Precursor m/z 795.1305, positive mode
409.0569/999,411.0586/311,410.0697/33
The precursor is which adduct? [2M+Na]+
Molecular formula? C19H16Cl2N4O
Looking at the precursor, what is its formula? C38H32Cl4N8NaO2+
MS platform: Bruker timsTOF Pro 2
CE: 20 eV
Collision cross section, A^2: 266.8
